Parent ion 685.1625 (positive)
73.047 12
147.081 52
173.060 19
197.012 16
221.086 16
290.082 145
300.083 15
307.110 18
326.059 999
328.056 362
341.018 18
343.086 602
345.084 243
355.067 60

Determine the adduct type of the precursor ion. [2M+H]+. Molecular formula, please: C18H15ClN2O3. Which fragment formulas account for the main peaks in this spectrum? 326.059 C18H13ClNO3+; 290.082 C18H12NO3+; 147.081 C10H11O+. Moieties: amide, benzene ring, furan, aryl chloride. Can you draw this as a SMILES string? Cc1c(C(=O)Nc2cc(C(N)=O)ccc2Cl)oc2c(C)cccc12. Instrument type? Bruker timsTOF Pro 2. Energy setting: 40 eV. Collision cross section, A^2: 241.8.
